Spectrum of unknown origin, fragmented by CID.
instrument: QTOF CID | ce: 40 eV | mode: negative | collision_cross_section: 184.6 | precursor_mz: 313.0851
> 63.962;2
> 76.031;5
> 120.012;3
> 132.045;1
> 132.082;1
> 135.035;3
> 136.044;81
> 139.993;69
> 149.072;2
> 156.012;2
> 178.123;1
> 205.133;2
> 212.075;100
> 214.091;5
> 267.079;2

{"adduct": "[M-H]-", "formula": "C13H18N2O5S", "smiles": "CC(C)(C)NS(=O)(=O)c1ccc(C(=O)NCC(=O)O)cc1", "name": "2-{[4-(tert-butylsulfamoyl)phenyl]formamido}acetic acid"}
